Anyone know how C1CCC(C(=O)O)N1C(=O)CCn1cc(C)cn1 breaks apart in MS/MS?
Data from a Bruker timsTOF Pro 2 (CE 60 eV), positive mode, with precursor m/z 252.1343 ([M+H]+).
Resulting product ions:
peak(68.0499, 2)
peak(70.0659, 51)
peak(83.0609, 100)
peak(95.0610, 9)
peak(114.0556, 5)
CCS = 154.8
